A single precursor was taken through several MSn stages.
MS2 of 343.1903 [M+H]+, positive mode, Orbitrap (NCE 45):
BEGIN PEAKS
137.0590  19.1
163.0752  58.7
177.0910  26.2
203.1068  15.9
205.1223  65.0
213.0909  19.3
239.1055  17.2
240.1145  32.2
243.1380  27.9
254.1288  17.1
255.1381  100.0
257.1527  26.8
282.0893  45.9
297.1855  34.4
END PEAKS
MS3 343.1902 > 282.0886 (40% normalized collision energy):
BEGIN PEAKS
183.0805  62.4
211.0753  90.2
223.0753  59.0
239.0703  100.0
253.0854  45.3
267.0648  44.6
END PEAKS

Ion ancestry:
C21H27O4+ -(C4H13)-> C17H14O4+
{"formula": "C21H26O4", "class": "Lipids and lipid-like molecules / Steroids and steroid derivatives", "smiles": "COc1c(C(C)C)cc(O)c2c1CCC1C3=C(CCC21C)C(=O)OC3", "name": "Neotriptophenolide", "main_family": "Celastraceae"}
